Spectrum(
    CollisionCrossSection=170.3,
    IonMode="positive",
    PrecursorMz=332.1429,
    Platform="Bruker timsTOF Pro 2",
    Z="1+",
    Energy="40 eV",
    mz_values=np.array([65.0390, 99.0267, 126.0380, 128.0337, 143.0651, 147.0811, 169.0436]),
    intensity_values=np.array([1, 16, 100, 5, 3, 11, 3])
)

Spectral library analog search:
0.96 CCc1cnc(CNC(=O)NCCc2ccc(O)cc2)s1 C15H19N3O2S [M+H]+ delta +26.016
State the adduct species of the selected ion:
[M+H]+
Mass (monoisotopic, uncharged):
331.1354
Molecular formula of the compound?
C17H21N3O2S
State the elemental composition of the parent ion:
C17H22N3O2S+
In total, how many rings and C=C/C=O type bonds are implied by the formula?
9
Which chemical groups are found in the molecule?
urea; benzene ring; thiazole
Best-matching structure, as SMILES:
CCc1cnc(CNC(=O)NCCc2ccc3c(c2)CCO3)s1
